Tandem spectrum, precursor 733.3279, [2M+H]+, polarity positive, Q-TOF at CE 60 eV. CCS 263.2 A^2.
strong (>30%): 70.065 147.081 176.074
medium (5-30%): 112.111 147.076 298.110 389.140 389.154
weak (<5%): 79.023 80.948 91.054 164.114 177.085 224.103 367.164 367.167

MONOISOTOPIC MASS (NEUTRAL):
366.1613
Formula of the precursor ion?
C36H53N4O8S2+
Which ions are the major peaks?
176.074 C7H14NO2S+, 147.081 C10H11O+, 79.023 C2H7OS+, 70.065 C4H8N+
Assign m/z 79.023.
C2H7OS+
Which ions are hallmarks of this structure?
91.054 = benzyl/tropylium, 70.065 = pyrrolinium (proline/pyrrolidine immonium)
Q: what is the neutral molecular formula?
C18H26N2O4S
Rings/DBs:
7
Detected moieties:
amide; sulfonamide; benzene ring; pyrrolidine
Which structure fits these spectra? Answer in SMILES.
N(CCc1ccc2c(c1)CCO2)C(=O)C1CCCN1S(=O)(=O)CCC
